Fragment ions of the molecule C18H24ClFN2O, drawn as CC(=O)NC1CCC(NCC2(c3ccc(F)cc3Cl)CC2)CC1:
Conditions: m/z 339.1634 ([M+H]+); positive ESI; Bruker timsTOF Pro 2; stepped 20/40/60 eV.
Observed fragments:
(81.070 27)(C6H9+) (98.097 12)(C6H12N+) (120.038 8)(C8H5F+)
(133.045 10)(C9H6F+) (140.108 100)(C8H14NO+) (143.007 26)(C7H5ClF+)
(147.061 33)(C10H8F+) (148.069 44)(C10H9F+) (155.007 15)(C8H5ClF+)
(183.038 23)(C10H9ClF+) (339.164 31)(C18H25ClFN2O+)
CCS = 186.1
